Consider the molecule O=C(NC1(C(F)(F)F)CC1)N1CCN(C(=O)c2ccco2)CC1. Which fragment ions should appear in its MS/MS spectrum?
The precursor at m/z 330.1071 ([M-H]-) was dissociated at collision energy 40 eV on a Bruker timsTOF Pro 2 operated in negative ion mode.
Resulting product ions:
# abundant (30-100%)
67.019 [C4H3O-], 111.056 [C5H7N2O-], 179.082 [C9H11N2O2-]
# low abundance (0-5%)
95.015, 110.024 [C5H4NO2-], 124.041, 136.042, 193.059 [C7H8F3N2O-]
